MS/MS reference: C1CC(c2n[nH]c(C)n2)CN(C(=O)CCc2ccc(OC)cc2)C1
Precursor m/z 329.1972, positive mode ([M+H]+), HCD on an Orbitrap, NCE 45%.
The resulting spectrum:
(121.065; 200) [C8H9O+]|(136.087; 30) [C7H10N3+]|(138.102; 124) [C7H12N3+]|(165.114; 36) [C8H13N4+]|(167.129; 999) [C8H15N4+]
